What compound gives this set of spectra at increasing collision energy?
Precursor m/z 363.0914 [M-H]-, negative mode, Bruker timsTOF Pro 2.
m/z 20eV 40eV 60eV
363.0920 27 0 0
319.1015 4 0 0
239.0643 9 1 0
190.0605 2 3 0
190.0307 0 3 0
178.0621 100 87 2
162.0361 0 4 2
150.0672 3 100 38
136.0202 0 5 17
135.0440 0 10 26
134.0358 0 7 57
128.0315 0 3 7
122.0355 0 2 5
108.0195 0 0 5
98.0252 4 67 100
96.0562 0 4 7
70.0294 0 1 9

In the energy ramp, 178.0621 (C8H8N3O2-) starts as the base peak and 98.0252 (C4H4NO2-) ends as it.
Formula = C16H14F2N4O4
Smiles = O=C(O)Cn1ccc(NC(=O)C2CC(=O)N(c3ccc(F)cc3F)C2)n1
